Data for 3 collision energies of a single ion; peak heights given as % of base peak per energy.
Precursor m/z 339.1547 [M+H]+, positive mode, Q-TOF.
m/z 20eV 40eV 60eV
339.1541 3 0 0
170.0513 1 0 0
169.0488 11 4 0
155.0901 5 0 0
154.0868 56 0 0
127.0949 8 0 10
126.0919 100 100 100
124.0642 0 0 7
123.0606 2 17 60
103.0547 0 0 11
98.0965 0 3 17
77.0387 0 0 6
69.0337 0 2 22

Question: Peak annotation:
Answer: 169.0488 C9H10FS+, 154.0868 C8H12NO2+, 126.0919 C7H12NO+, 123.0606 C8H8F+, 103.0547 C8H7+, 98.0965 C6H12N+, 69.0337 C4H5O+
Question: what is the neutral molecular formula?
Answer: C17H23FN2O2S
Question: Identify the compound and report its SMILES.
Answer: C(=O)(NCc1ccc(F)cc1CSC)C(CC)N1CCCC1=O
